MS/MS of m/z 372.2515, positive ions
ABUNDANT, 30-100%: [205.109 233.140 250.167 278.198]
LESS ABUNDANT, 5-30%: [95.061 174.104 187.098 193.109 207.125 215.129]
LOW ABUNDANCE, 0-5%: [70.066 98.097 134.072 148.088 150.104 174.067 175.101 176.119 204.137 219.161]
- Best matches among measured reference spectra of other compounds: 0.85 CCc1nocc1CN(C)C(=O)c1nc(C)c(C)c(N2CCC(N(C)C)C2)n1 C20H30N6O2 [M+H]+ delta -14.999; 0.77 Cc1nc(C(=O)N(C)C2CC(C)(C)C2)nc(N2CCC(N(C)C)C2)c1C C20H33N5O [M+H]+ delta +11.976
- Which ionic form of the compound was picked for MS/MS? [M+H]+
- Provide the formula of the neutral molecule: C19H29N7O
- Which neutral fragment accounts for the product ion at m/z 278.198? C5H6N2
- Elucidated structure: Cc1n[nH]cc1CN(C)C(=O)c1nc(C)c(C)c(N2CCC(N(C)C)C2)n1
- MS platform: Bruker timsTOF Pro 2
- Which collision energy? 40 eV
- CCS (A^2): 190.8
